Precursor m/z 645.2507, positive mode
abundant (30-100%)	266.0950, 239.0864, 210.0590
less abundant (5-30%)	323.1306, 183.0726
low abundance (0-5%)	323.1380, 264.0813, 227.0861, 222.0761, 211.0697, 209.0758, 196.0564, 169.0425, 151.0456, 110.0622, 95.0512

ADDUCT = [2M+H]+
FORMULA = C13H18N6O2S
PRECURSOR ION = C26H37N12O4S2+
SMILES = C1COCC(c2nc(C)c(C(=O)NCc3nnnn3C)s2)C1
NAME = 4-methyl-N-[(1-methyl-1H-1,2,3,4-tetrazol-5-yl)methyl]-2-(oxan-3-yl)-1,3-thiazole-5-carboxamide
INSTRUMENT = Bruker timsTOF Pro 2
COLLISION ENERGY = 60 eV
CCS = 230.3
